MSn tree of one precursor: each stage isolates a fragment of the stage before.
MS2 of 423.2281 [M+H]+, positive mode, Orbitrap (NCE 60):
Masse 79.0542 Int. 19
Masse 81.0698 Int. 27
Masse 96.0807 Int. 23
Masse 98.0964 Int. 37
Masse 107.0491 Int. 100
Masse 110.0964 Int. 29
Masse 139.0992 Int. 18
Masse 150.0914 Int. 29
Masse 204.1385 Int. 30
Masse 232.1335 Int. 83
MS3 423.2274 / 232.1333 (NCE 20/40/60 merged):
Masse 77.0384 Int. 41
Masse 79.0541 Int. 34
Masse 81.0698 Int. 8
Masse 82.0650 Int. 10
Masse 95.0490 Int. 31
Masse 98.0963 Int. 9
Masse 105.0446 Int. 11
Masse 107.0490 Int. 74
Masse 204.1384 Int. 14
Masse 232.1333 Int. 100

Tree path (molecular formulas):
C25H31N2O4+, minus C11H13NO2 gives C14H18NO2+
1. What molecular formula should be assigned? C25H30N2O4
2. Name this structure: 2-PHENOXY-1-(3-{[4-(PYRROLIDINE-1-CARBONYL)PHENOXY]METHYL}PIPERIDIN-1-YL)ETHAN-1-ONE
3. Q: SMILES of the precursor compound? O=C(COc1ccccc1)N1CCCC(COc2ccc(C(=O)N3CCCC3)cc2)C1
